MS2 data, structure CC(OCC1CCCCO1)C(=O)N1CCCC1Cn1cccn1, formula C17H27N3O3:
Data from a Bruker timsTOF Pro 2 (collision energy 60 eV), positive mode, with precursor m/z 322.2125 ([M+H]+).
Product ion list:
mass/charge      Height
=======================
    77.0388         6.9
    79.0548        36.4
    80.0501         2.3
    81.0706        60.2
    82.0670        17.5
    84.0813       100.0
    94.0657         2.6
    95.0610         2.6
    99.0813        10.0
   108.0813         2.9
   110.0971        47.3
   112.0764        54.4
   126.0915         2.0
   138.0921        12.9
   156.1022         7.8
CCS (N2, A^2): 175.1
